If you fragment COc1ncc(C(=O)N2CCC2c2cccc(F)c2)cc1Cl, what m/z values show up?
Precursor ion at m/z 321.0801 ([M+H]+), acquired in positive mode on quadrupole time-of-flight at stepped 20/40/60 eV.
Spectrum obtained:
#1 [72.984,86]
#2 [87.000,27]
#3 [98.987,26]
#4 [114.011,77] = C5H5ClN+
#5 [126.982,72] = C5H2ClNO+
#6 [142.006,125] = C6H5ClNO+
#7 [156.021,33]
#8 [170.001,999] = C7H5ClNO2+
#9 [199.027,339] = C8H8ClN2O2+
#10 [321.080,35] = C16H15ClFN2O2+
